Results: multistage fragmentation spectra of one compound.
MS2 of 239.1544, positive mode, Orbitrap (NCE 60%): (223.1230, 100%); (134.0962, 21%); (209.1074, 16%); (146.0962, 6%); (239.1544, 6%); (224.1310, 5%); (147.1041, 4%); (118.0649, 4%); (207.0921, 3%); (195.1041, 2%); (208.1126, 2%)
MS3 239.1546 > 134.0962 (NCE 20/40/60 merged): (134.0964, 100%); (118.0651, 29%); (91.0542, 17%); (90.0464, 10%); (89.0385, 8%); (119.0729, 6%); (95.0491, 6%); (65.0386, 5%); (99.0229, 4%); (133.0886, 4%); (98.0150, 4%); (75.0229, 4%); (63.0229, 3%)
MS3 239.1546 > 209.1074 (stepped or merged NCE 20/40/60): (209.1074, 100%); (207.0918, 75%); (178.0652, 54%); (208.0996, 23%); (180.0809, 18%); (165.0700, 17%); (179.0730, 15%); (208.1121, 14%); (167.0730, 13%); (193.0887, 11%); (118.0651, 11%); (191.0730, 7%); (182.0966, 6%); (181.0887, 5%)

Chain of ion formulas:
C16H19N2+ -(C7H7N)-> C9H12N+
C16H19N2+ -(C2H6)-> C14H13N2+
- Which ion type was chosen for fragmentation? [M]+
- Which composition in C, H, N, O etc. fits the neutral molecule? C16H19N2+
- Likely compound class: Benzenoids > Benzene and substituted derivatives > Styrenes
- Deduced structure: CN(C)c1ccc(C=Cc2cccc[n+]2C)cc1
